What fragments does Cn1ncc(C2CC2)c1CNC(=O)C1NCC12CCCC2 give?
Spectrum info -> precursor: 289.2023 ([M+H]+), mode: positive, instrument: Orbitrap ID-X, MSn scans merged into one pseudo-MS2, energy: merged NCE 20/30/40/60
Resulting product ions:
mz,intensity
56.0493,5
67.0540,8
79.0540,7
80.0492,4
91.0540,4
93.0570,6
94.0649,16
95.0489,5
95.0601,4
106.0648,4
107.0601,3
107.0727,3
108.0805,8
110.0962,16
119.0601,7
120.0679,7
123.0915,6
135.0915,100
167.1179,23
289.2023,6
